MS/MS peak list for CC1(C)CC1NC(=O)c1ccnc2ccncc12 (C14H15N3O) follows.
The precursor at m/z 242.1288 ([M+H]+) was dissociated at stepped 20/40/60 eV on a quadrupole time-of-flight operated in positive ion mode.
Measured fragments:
strong (>30%): 242.1297 130.0533 103.0421
medium (5-30%): 197.1081 186.0671 174.0671 159.0560 129.0453
weak (<5%): 199.0740 185.0598 168.0585 156.0580
CCS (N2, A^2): 160.2
